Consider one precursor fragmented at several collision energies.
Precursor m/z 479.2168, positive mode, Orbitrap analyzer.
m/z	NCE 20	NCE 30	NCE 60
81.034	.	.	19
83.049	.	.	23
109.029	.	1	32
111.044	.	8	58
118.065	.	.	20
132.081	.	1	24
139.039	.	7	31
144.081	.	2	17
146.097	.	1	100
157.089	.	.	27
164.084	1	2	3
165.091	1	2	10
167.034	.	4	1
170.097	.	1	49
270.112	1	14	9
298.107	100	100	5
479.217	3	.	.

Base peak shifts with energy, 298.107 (C17H16NO4+) first, then 146.097 (C10H12N+) at the top of the ramp.
ADDUCT	[M+H]+
FORMULA	C27H30N2O6
SMILES	COc1ccc(CCNC(=O)COc2coc(CN3c4ccccc4CC3C)cc2=O)cc1OC
